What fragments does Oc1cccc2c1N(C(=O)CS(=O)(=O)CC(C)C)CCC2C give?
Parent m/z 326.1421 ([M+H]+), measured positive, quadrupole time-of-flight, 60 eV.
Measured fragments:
STRONG (30-100%)	136.0764, 148.0763, 190.0868, 131.0496, 91.0548, 172.0761
MEDIUM (5-30%)	119.0497, 103.0547, 122.0607, 145.0639, 118.0657, 163.0992, 162.0917, 146.0608, 164.1067, 130.0653
